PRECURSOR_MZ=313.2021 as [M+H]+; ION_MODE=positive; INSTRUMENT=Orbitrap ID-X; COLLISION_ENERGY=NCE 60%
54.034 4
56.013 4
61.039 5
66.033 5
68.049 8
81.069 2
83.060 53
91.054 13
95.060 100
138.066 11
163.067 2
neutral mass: 312.1950
formula: C18H24N4O
precursor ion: C18H25N4O+
fragments: 95.060 C5H7N2+, 91.054 C7H7+, 83.060 C4H7N2+
smiles: c1ccccc1C1CCC(NC(=O)NCc2cn[nH]c2C)CC1
name: 3-[(3-methyl-1H-pyrazol-4-yl)methyl]-1-(4-phenylcyclohexyl)urea
